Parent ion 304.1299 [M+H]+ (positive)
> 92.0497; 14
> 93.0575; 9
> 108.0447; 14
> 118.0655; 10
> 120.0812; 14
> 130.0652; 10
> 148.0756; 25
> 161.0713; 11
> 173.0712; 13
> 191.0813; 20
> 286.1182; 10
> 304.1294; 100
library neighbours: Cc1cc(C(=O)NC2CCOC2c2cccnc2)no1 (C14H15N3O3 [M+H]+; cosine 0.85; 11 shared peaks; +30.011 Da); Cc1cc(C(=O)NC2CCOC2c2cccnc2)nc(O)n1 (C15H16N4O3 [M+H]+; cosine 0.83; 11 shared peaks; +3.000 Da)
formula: C15H17N3O4
rdbe: 9
smiles: O=C(NC1CCOC1c1cccnc1)c1cc(COC)on1
instrument: Bruker timsTOF Pro 2
collision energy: stepped 20/40/60 eV
ccs: 176.8
